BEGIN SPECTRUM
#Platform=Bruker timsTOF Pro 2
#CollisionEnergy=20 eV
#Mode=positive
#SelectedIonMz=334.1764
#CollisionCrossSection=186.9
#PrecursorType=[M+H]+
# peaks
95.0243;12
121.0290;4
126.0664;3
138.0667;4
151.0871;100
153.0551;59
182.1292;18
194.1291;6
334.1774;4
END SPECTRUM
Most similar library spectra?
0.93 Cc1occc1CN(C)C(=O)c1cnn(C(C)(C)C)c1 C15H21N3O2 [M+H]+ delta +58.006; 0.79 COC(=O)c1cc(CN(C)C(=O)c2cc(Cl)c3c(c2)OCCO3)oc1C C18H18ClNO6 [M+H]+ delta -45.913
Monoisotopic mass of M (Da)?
333.1689
Candidate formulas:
C9H25ClFN7O3 (-0.1 ppm), C17H23N3O4 (+0.8 ppm), C20H25ClFN (+9.5 ppm); 32 CHNOPSFCl formulas within 10 ppm
What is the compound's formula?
C17H23N3O4
Identify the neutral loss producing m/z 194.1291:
C7H8O3
Which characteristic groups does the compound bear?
ester; amide; methoxy; furan; pyrazole
Structure, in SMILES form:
COC(=O)c1cc(CN(C)C(=O)c2cnn(C(C)(C)C)c2)oc1C
